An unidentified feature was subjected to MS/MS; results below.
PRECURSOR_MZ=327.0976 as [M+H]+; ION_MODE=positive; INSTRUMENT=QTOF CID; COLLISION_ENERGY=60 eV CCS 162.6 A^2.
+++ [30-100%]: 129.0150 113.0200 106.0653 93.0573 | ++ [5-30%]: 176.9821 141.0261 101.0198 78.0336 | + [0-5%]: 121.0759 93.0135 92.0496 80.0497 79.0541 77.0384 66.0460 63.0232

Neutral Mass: 326.0901
Precursor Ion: C15H17F2N2O2S+
Fragments: 113.0200 C6H3F2+; 106.0653 C7H8N+; 93.0573 C6H7N+
Diagnostic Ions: 77.0384 = phenyl
Formula: C15H16F2N2O2S
Rdbe: 8
Groups: sulfonamide; benzene ring; pyridine; aryl fluoride
Name: N-ethyl-2,6-difluoro-N-[2-(pyridin-2-yl)ethyl]benzene-1-sulfonamide
Smiles: CCN(CCc1ccccn1)S(=O)(=O)c1c(F)cccc1F
